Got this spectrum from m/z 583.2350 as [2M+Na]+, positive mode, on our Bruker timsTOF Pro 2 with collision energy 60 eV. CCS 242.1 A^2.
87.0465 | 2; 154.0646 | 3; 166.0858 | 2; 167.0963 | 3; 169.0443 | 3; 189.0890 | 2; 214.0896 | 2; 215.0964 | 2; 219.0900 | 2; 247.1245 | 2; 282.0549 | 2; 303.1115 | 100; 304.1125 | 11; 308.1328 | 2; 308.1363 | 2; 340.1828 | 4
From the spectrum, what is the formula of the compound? C14H17FN2O3
Assigned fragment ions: 303.1115 C14H17FN2NaO3+
Predicted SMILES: CN1CCN(C(=O)C2COCCO2)c2cc(F)ccc21
Which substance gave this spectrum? 4-(1,4-dioxane-2-carbonyl)-6-fluoro-1-methyl-1,2,3,4-tetrahydroquinoxaline
